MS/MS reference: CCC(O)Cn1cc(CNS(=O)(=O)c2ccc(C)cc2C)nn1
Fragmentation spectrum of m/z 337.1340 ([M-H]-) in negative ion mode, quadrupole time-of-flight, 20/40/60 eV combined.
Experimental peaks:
- 5-30%: 279.089 79.981 [H2NO2S-] 184.036 125.016
- >30%: 337.133 [C15H21N4O3S-] 184.043 [C8H10NO2S-]
Ion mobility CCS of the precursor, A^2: 192.5
